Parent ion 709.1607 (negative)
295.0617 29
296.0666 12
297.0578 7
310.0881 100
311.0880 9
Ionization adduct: [2M-H]-
Elemental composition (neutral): C14H17N3O6S
Which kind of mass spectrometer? Bruker timsTOF Pro 2
Collision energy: 40 eV
Collision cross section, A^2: 252.5
